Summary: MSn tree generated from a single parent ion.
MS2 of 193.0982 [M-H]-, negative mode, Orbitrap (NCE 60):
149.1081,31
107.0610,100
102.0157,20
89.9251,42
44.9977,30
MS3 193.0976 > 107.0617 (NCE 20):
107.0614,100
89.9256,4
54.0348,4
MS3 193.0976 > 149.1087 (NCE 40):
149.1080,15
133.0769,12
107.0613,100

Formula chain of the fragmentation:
C10H13N2O2- -(C4H6O2)-> C6H7N2-
C10H13N2O2- -(CO2)-> C9H13N2-
Q: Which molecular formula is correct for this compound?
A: C10H14N2O2
Q: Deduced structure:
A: Cc1cn2c(n1)C(C)CC(C(=O)O)C2
